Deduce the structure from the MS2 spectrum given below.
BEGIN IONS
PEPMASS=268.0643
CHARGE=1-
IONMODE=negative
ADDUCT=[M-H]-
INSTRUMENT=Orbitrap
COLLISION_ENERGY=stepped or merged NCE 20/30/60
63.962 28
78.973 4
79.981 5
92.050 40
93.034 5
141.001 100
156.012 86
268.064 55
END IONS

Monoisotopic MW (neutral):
269.0722
Elemental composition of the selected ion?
C12H14NO4S-
Write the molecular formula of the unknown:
C12H15NO4S
double_bond_equivalents:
6
Functional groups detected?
carboxylic acid; sulfonamide; benzene ring
Output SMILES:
O=C(O)C1(NS(=O)(=O)c2ccccc2)CCCC1
